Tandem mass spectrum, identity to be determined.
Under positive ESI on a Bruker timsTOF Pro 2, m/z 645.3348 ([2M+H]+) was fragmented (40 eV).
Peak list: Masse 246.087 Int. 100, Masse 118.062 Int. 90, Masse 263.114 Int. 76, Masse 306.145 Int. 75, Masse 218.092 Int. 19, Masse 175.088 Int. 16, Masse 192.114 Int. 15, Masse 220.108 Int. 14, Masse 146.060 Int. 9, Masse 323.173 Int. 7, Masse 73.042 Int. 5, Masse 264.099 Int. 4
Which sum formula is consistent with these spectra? C15H22N4O4. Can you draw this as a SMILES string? CC(C)OCc1cccc(CNC(=O)NC(C(N)=O)C(N)=O)c1.
